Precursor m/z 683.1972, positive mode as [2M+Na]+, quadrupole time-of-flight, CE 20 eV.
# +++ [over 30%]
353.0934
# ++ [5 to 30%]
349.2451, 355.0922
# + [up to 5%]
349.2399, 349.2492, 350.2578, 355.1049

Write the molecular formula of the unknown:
C17H18N2O3S
